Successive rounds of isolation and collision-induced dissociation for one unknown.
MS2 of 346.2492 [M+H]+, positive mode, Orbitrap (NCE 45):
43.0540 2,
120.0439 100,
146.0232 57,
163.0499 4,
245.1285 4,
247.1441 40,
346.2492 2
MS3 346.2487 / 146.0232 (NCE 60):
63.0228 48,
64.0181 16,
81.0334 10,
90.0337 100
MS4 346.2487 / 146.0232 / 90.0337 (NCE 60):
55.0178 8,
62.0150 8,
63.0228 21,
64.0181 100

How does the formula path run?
C20H32N3O2+, minus C12H28N2 gives C8H4NO2+, minus C2O2 gives C6H4N+
FORMULA: C20H31N3O2
SMILES: C(CC)N(CCC)C(=O)c1ccc(NC(=O)NC2CCCCC2)cc1
